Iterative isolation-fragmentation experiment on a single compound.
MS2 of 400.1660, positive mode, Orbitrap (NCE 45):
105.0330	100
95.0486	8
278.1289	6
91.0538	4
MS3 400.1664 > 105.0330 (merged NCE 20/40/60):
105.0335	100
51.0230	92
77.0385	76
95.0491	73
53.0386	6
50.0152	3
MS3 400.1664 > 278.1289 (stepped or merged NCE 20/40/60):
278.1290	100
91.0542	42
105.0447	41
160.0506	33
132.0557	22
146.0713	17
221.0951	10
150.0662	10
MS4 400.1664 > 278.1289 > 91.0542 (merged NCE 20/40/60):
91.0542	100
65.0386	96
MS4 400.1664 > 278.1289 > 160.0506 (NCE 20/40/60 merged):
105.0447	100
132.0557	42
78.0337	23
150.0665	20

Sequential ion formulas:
C24H22N3O3+ -(C17H17N3O2)-> C7H5O+
C24H22N3O3+ -(C7H6O2)-> C17H16N3O+ -(C10H9N3O)-> C7H7+
C24H22N3O3+ -(C7H6O2)-> C17H16N3O+ -(C9H10)-> C8H6N3O+
Adduct	[M+H]+
Formula	C24H21N3O3
Smiles	O=C(O)c1ccc2c(c1)nc(NC(=O)c1ccccc1)n2CCCc1ccccc1
